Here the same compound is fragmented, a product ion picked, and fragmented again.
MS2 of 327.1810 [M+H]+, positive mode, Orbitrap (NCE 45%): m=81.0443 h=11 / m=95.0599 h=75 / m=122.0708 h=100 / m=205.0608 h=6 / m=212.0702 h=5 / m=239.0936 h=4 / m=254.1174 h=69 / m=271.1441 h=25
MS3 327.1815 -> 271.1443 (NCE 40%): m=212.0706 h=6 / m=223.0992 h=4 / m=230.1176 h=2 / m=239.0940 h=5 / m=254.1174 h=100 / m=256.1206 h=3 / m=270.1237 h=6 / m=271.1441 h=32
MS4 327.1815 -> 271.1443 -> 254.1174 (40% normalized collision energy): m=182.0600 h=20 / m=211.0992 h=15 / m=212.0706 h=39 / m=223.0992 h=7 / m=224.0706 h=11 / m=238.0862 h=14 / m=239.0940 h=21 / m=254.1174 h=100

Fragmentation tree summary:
C18H23N4O2+ -(C2H4N2)-> C16H19N2O2+ -(H3N)-> C16H16NO2+
Give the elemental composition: C18H22N4O2. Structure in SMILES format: CNc1nc(C)cc(C(=O)N2CCCCc3c(OC)cccc32)n1.
